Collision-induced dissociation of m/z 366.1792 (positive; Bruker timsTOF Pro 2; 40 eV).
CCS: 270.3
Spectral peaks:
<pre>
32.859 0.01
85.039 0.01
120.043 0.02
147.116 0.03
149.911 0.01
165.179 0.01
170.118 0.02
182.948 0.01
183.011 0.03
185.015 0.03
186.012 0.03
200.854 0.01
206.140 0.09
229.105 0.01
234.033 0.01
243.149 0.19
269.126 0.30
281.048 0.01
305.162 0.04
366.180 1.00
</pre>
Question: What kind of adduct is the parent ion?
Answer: [M+Na]+
Question: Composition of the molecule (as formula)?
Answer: C19H25N3O3
Question: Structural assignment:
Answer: Cc1cccc(C(C)(C)CNC(=O)CNC(=O)NCc2ccco2)c1
